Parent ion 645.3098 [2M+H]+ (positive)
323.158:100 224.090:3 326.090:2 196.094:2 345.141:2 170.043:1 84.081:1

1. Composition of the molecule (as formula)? C14H21F3N2O3
2. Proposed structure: O=C(COCC(F)(F)F)N1CCCC(N2CCCCC2=O)C1
3. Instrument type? Bruker timsTOF Pro 2
4. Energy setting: stepped 20/40/60 eV
5. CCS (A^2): 234.9
